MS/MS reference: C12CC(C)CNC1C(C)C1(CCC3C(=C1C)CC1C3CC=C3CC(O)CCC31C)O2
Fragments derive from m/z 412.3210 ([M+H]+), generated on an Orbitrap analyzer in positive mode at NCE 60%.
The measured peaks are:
**s 30-100%** 67.054 [C5H7+] 84.081 [C5H10N+] 85.065 [C5H9O+] 109.102 [C8H13+] 114.092 [C6H12NO+]
**m 5-30%** 81.070 [C6H9+] 107.086 [C8H11+] 126.128 [C8H16N+] 133.102 [C10H13+] 145.102 [C11H13+] 157.102 [C12H13+] 159.117 [C12H15+]
